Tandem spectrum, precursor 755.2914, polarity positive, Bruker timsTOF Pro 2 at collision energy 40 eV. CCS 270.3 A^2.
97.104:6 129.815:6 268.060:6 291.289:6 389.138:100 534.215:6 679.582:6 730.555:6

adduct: [2M+Na]+
formula: C20H22N4OS
